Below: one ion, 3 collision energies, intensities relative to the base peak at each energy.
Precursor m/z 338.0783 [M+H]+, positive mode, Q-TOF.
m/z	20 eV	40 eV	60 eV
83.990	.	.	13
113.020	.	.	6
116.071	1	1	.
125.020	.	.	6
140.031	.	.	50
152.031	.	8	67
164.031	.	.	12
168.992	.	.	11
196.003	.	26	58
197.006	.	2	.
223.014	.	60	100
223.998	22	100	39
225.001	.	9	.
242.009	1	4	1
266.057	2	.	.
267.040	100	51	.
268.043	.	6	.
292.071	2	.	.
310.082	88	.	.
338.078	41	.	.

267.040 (C12H9F2N2OS+) dominates at low energy and 223.014 (C10H5F2N2S+) at high energy.
Major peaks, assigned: 310.082 C14H14F2N3OS+; 267.040 C12H9F2N2OS+; 223.998 C10H4F2NOS+; 223.014 C10H5F2N2S+; 196.003 C9H4F2NS+; 83.990 C3H2NS+. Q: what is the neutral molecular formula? C15H13F2N3O2S. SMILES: CC1C(=O)NCCN1C(=O)c1csc(-c2ccc(F)c(F)c2)n1.
